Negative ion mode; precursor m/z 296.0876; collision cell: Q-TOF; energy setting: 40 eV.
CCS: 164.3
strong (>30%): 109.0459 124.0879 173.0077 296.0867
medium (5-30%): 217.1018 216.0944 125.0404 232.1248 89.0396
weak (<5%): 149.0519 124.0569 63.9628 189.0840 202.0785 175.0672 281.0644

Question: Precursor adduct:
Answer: [M-H]-
Question: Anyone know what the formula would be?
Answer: C13H16FN3O2S
Question: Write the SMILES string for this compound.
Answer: Cc1ccc(S(=O)(=O)Nc2c(C)c(C)nn2C)cc1F
